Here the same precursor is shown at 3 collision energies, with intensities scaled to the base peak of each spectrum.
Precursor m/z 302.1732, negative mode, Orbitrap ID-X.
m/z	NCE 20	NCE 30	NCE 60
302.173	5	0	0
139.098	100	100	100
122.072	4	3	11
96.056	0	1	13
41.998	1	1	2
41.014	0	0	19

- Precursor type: [M-H]-
- Note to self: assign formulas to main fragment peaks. 139.098 C6H11N4-, 122.072 C6H8N3-, 96.056 C4H6N3-, 41.014 CHN2-
- Neutral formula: C14H21N7O
- Canonical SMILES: CCc1nc(C(C)NC(=O)NC2CCCc3cn[nH]c32)n[nH]1
